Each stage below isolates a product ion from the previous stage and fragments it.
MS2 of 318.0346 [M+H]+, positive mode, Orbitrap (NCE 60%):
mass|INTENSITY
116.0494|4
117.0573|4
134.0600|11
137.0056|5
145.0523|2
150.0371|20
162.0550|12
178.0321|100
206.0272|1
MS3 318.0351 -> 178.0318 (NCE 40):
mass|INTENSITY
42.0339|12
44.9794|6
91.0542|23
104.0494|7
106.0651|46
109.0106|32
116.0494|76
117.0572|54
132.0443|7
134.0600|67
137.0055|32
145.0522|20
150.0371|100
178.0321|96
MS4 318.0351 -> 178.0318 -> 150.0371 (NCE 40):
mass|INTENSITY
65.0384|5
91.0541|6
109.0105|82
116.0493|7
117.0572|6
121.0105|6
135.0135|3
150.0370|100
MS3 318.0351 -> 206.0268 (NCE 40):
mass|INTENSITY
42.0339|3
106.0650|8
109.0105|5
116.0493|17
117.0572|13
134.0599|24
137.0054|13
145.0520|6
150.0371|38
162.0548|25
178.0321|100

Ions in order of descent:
C16H13ClNO2S+ -(C7H5ClO)-> C9H8NOS+ -(CO)-> C8H8NS+
C16H13ClNO2S+ -(C6H5Cl)-> C10H8NO2S+
Which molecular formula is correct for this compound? C16H12ClNO2S. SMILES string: Cn1c(=O)c(Sc2ccc(Cl)cc2)c(O)c2ccccc21.
